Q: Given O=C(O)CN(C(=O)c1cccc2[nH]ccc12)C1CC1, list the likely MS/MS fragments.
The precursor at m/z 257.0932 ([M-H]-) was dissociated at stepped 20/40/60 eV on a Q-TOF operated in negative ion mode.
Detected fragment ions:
big peaks: m/z 115.0421, 213.1037, 257.0940
mid-size peaks: m/z 114.0346, 114.0553, 116.0500, 128.0498, 144.0452, 158.0608, 160.0401
small peaks: m/z 141.0452, 156.0815, 171.0557, 173.0715, 186.0930, 195.0931
Ion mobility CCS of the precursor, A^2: 154.1
